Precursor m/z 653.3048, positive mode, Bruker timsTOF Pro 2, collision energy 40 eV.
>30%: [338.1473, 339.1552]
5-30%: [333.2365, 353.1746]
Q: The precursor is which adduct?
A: [2M+Na]+
Q: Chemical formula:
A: C17H21N3O3
Q: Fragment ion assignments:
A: 338.1473 C17H21N3NaO3+
